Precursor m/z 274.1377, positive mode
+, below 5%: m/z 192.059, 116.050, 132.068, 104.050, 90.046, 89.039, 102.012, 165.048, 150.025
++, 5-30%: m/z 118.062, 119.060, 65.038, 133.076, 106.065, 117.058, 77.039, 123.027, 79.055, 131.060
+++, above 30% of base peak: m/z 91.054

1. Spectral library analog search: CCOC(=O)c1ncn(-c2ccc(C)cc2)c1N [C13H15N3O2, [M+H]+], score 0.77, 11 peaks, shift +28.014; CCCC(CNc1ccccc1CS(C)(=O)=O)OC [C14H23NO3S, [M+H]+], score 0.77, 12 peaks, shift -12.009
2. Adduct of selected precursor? [M+H]+
3. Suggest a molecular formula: C15H19N3S
4. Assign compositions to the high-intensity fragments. 192.059 C9H10N3S+, 91.054 C7H7+, 90.046 C7H6+, 79.055 C6H7+, 77.039 C6H5+, 65.038 C5H5+
5. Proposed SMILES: Cc1ccccc1-n1cnnc1SCC1(C)CCC1
6. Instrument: Bruker timsTOF Pro 2
7. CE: 60 eV
8. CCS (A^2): 164.3
